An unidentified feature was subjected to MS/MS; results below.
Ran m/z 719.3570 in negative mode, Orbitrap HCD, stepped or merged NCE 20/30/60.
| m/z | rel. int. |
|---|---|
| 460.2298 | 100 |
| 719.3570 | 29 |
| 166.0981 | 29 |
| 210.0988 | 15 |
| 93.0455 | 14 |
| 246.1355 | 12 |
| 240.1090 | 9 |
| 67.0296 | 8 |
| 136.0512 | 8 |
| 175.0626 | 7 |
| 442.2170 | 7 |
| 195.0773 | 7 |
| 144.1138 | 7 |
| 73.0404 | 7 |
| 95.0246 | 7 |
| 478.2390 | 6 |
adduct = [M-H]-
formula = C30H48N12O9
smiles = CC(C)C(NC(=O)C(CC(=O)O)NC(=O)C(CO)NC(=O)C(N)Cc1cnc[nH]1)C(=O)NC(Cc1cnc[nH]1)C(=O)NC(CCCCN)C(N)=O
name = HSDVHK-NH2
